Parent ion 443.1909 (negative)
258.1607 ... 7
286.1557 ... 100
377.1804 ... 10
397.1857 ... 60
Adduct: [M+HCOO]-
Formula: C19H25F3N4O2
Fragments: 397.1857 C19H24F3N4O2-; 286.1557 C16H20N3O2-; 258.1607 C15H20N3O-
Smiles: O=C(NC1CCCc2cn(C3CCCC3)nc21)C1CC(=O)N(CC(F)(F)F)C1
Instrument: Bruker timsTOF Pro 2
Collision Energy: 20/40/60 eV combined
Ccs: 202.8
